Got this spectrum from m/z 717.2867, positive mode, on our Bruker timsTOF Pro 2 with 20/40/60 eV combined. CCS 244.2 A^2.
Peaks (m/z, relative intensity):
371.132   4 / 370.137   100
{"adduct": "[2M+Na]+", "formula": "C17H21N3O5", "precursor_ion": "C34H42N6NaO10+", "fragments": "370.137 C17H21N3NaO5+"}
